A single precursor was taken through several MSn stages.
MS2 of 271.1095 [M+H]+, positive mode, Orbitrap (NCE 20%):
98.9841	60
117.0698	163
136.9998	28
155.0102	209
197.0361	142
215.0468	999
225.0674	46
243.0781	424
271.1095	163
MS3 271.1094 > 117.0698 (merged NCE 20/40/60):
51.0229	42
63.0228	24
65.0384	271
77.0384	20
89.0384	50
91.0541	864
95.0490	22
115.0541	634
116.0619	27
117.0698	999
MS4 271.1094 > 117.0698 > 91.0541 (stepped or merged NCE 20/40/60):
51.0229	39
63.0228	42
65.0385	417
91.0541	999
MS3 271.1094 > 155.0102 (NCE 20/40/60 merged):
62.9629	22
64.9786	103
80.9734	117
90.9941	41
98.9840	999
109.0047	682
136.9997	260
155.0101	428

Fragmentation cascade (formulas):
C13H20O4P+ -(C4H11O4P)-> C9H9+ -(C2H2)-> C7H7+
Question: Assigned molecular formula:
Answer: C13H19O4P
Question: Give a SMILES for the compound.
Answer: CCOP(=O)(OCC)C(C)C(=O)c1ccccc1
